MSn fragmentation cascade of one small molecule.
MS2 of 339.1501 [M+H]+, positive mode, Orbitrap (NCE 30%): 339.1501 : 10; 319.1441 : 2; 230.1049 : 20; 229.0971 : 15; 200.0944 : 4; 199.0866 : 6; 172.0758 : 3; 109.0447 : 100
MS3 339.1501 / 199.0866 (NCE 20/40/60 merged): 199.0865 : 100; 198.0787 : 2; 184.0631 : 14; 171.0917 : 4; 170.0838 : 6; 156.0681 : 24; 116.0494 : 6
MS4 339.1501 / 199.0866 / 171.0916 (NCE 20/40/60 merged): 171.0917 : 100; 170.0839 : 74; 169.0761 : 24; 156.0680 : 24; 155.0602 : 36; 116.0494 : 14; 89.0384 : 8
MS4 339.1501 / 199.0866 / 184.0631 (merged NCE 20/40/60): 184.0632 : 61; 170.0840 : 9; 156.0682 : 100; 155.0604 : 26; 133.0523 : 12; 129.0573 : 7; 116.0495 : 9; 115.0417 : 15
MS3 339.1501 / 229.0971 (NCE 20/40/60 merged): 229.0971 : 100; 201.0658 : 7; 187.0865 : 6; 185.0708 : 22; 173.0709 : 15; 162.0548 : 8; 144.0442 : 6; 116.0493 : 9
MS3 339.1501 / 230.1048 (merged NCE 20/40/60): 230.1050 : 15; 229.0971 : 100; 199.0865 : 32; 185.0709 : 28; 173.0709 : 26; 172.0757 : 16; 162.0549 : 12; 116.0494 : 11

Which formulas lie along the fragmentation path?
C20H20FN2O2+, minus C8H9FO gives C12H11N2O+, minus CO gives C11H11N2+
C20H20FN2O2+, minus C8H9FO gives C12H11N2O+, minus CH3 gives C11H8N2O+
C20H20FN2O2+, minus C7H7F gives C13H13N2O2+
C20H20FN2O2+, minus C7H6F gives C13H14N2O2+
Formula	C20H19FN2O2
Smiles	Fc1ccc(COc2cccc3ccc(N4CCOCC4)nc23)cc1
